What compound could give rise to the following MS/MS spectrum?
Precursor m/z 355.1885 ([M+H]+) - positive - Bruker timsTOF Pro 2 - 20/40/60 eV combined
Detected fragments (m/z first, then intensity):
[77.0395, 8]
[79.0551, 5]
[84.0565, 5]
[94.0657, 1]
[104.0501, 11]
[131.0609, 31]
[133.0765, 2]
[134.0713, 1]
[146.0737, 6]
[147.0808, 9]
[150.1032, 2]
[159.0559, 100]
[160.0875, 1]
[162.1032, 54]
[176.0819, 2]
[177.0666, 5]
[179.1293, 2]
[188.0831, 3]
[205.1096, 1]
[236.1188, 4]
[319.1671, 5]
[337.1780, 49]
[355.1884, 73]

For [M+H]+ the neutral molecule weighs 355.1885 - 1.0073 = 354.1812.
The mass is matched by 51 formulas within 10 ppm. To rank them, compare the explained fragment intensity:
C18H22N6O2 +2.3 ppm, 91%
C16H27N4O3P -2.4 ppm, 80%
C15H23FN6O3 -1.0 ppm, 76%
C15H26N6O2S -7.3 ppm, 73%
C13H23ClN10 +4.7 ppm, 70%
C18H22N6O2 is favoured by the fragmentation data (+2.3 ppm; RDBE 11).
Taking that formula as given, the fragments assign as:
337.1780 C18H21N6O+, loss of water (H2O)
319.1671 C18H19N6+, loss of two waters (H4O2)
162.1032 C9H12N3+, loss of C9H11N3O2
159.0559 C9H7N2O+, loss of C9H16N4O
131.0609 C8H7N2+, loss of C10H16N4O2
104.0501 C7H6N+, loss of C11H17N5O2
77.0395 C6H5+, loss of C12H18N6O2
Annotation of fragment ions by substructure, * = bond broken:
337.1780 *C1CC(c2nncn2C)CC1CNC(=O)c1cn2ccc(C)cc2n1
162.1032 *CC1CC(c2nncn2C)CC1*
159.0559 *C(=O)c1cn2ccc(C)cc2n1
131.0609 *c1cn2ccc(C)cc2n1
With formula C18H22N6O2, the structure that explains the spectrum is C1(CNC(=O)c2cn3ccc(C)cc3n2)CC(c2nncn2C)CC1O.
